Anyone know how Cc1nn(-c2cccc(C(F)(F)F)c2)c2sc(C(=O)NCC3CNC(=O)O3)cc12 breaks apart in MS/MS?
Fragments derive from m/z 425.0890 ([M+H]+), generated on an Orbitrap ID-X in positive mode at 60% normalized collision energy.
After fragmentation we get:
<masses>196.0370 309.0306 56.0495 281.0360 237.0636 240.0092 110.0059 212.0406 261.0294 198.0527 250.0717 254.0249 249.0637 241.0190 224.0558 263.0452 268.0288 280.0275 282.0431 68.9794</masses>
<heights>999 221 171 170 110 102 97 89 86 62 60 43 33 33 28 27 26 25 22 21</heights>
